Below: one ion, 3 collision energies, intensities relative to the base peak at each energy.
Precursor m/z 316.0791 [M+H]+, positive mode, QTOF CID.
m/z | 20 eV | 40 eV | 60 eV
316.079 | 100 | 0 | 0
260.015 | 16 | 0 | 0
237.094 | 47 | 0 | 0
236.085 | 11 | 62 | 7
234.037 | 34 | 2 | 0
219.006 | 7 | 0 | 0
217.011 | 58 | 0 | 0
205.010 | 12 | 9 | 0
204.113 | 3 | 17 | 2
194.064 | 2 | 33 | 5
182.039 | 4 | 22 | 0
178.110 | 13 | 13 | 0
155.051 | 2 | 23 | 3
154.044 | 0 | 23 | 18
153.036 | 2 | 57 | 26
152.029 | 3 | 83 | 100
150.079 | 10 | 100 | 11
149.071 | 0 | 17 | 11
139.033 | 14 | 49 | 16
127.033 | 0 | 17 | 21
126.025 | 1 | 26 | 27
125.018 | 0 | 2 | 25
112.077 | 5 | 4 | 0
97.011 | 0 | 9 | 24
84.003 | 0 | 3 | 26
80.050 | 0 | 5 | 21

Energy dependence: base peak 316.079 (C12H18N3O3S2+) at low CE -> 152.029 (C6H6N3S+) at high CE.
Product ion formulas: 260.015 C8H10N3O3S2+, 237.094 C11H15N3OS+, 236.085 C11H14N3OS+, 234.037 C7H12N3O2S2+, 217.011 C7H9N2O2S2+, 205.010 C6H9N2O2S2+, 182.039 C7H8N3OS+, 154.044 C6H8N3S+
Elemental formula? C12H17N3O3S2
Deduced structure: CS(=O)(=O)Nc1nc2c(s1)CN(C(=O)CC1CC1)CC2
Identified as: N-[5-(2-cyclopropylacetyl)-4H,5H,6H,7H-[1,3]thiazolo[5,4-c]pyridin-2-yl]methanesulfonamide
